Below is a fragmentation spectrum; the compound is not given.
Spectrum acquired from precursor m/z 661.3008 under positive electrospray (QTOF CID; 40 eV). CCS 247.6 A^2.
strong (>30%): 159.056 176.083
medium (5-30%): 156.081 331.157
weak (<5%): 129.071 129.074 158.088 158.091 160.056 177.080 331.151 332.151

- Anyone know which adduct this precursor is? [2M+H]+
- Write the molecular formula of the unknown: C20H18N4O
- Name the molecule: N-[1-(4-cyanophenyl)cyclobutyl]-1-methyl-1H-indazole-3-carboxamide
- Tentative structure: Cn1nc(C(=O)NC2(c3ccc(C#N)cc3)CCC2)c2ccccc21
